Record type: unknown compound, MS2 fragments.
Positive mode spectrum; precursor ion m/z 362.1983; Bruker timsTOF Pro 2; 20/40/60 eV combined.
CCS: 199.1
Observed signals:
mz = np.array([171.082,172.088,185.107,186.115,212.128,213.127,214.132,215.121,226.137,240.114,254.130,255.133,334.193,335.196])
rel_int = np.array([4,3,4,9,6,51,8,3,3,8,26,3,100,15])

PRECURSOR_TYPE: [M+H]+. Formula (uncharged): C21H23N5O. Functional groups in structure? amide, benzene ring, imidazole, alkyne. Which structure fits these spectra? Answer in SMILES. C#CCCC1(CCC(=O)Nc2ccc(-c3ncc4n3CCCC4)cc2)N=N1.
